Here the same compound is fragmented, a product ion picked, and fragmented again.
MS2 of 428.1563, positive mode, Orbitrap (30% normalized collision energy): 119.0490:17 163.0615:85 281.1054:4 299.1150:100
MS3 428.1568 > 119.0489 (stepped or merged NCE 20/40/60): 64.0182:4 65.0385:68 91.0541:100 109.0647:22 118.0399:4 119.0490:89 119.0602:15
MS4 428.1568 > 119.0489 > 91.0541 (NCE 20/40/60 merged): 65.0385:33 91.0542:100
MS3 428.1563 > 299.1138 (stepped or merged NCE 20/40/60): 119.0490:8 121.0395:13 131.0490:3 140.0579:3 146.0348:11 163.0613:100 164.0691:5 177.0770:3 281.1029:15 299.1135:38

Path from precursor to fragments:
C20H22N5O6+ -(C12H15N5O5)-> C8H7O+ -(CO)-> C7H7+
ADDUCT: [M+H]+
FORMULA: C20H21N5O6
SMILES: Nc1nc(=O)c2c(CCc3ccc(C(=O)NC(CCC(=O)O)C(=O)O)cc3)c[nH]c2[nH]1
